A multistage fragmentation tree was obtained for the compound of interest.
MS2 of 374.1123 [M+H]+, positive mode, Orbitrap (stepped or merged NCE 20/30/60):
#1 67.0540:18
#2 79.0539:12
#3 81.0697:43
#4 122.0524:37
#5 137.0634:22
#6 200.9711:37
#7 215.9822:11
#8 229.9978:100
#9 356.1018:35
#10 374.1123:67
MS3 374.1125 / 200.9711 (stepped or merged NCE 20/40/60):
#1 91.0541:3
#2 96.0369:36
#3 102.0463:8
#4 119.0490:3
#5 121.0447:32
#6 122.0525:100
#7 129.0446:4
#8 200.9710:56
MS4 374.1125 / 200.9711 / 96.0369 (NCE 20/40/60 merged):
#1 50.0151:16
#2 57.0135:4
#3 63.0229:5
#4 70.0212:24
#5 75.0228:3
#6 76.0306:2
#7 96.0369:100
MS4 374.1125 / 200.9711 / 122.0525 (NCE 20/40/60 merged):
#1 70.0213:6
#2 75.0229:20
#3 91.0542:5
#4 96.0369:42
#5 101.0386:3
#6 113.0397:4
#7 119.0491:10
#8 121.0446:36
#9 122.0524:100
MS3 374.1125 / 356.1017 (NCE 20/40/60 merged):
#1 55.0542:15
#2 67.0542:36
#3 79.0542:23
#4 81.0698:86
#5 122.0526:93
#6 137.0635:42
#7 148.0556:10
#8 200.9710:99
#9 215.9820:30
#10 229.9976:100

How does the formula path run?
C17H26BrFNO2+, minus C9H19NO2 gives C8H7BrF+, minus C2H2Br gives C6H5F+
C17H26BrFNO2+, minus C9H19NO2 gives C8H7BrF+, minus Br gives C8H7F+
C17H26BrFNO2+, minus H2O gives C17H24BrFNO+
Formula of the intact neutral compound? C17H25BrFNO2
Compound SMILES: C1CCCC1CC(CO)CNCC(O)c1ccc(F)c(Br)c1
